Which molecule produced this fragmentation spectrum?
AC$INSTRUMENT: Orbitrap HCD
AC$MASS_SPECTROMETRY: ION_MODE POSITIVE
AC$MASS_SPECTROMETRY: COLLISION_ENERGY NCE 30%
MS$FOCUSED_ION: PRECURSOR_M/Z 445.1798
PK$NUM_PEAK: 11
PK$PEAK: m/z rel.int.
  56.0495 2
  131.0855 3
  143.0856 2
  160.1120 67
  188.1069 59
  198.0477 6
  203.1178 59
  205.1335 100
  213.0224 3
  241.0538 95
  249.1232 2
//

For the [M+H]+ case the neutral comes to 445.1798 - 1.0073 = 444.1725 Da.
Mass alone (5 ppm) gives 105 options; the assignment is C23H26ClFN4O2, error -0.7 ppm, RDBE 12.
Going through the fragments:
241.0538 C11H11ClFN2O+, loss of C12H16N2O
205.1335 C12H17N2O+, loss of C11H10ClFN2O
203.1178 C12H15N2O+, loss of C11H12ClFN2O
198.0477 C10H10ClFN+, loss of C13H17N3O2
188.1069 C12H14NO+, loss of C11H13ClFN3O
160.1120 C11H14N+, loss of C12H13ClFN3O2
Substructures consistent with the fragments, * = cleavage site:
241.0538 *C(=O)NC1CCN(c2ccc(Cl)c(F)c2)C1
205.1335 *N1CCC(C(N)=O)(c2ccccc2)CC1
203.1178 *N1CCC(C(N)=O)(c2ccccc2)CC1
198.0477 *C1CCN(c2ccc(Cl)c(F)c2)C1
Verdict: c1(N2CCC(NC(=O)N3CCC(C(N)=O)(c4ccccc4)CC3)C2)ccc(Cl)c(F)c1 (formula C23H26ClFN4O2).
